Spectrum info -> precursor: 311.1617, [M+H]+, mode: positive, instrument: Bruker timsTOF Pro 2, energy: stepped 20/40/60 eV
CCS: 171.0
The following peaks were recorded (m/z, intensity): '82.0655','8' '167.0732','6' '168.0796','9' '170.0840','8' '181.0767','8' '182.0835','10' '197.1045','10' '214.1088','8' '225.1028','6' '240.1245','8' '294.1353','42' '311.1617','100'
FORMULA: C16H18N6O
FRAGMENTS: 294.1353 C16H16N5O+, 240.1245 C13H14N5+, 214.1088 C11H12N5+, 82.0655 C5H8N+
NEUTRAL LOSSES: H3N (ammonia) to 294.1353
SMILES: Cc1nnc2c3ccccc3c(N(C)C3CC(C(N)=O)C3)nn12
